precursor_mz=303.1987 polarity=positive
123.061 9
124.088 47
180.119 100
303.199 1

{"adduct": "[M+H]+", "neutral_mass": "302.1907", "formula": "C17H23FN4", "fragments": "180.119 C11H15FN+, 124.088 C6H10N3+, 123.061 C8H8F+", "rdbe": "8", "smiles": "Cc1ccc(F)c(CNC(C)(C)c2nnc3n2CCCC3)c1", "instrument": "Bruker timsTOF Pro 2", "collision_energy": "20 eV", "ccs": "167.9"}
